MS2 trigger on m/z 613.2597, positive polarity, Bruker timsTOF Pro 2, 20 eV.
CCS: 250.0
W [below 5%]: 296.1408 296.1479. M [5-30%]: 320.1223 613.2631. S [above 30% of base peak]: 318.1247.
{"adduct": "[2M+Na]+", "formula": "C14H21N3O2S", "fragments": "318.1247 C14H21N3NaO2S+", "rdbe": "6"}
